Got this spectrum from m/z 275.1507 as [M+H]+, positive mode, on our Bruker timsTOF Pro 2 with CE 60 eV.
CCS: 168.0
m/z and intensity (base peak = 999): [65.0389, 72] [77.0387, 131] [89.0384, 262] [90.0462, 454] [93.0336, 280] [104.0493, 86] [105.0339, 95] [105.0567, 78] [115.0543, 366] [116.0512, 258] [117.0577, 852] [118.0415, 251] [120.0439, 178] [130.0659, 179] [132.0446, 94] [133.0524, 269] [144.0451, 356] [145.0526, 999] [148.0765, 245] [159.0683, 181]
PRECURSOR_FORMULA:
C14H19N4O2+
m/z 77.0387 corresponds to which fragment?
C6H5+
Determine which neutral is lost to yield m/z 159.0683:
C6H12O2
Diagnostic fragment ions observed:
77.0387 = phenyl
Chemical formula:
C14H18N4O2
double_bond_equivalents:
8
Which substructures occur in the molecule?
amide; benzene ring
What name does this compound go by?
5-ethyl-1-[4-(propan-2-yloxy)phenyl]-1H-1,2,3-triazole-4-carboxamide
Connectivity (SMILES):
CCc1c(C(N)=O)nnn1-c1ccc(OC(C)C)cc1
